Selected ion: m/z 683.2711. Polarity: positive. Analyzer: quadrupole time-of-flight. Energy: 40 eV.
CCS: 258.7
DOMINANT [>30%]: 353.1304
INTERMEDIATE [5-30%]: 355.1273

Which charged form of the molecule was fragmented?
[2M+Na]+
What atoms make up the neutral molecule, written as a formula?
C18H22N2O2S
